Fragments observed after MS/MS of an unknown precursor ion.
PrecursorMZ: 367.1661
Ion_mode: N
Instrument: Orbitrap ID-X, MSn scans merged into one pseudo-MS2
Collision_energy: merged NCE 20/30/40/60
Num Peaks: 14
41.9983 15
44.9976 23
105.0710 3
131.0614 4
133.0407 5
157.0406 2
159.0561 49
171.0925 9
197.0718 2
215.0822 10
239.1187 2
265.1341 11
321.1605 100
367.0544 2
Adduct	[M+HCOO]-
Formula	C20H22N2O2
Smiles	Cc1cc(C)cc(C(=O)Nc2cccc(N3CCCCC3=O)c2)c1
Name	3,5-dimethyl-N-[3-(2-oxopiperidin-1-yl)phenyl]benzamide
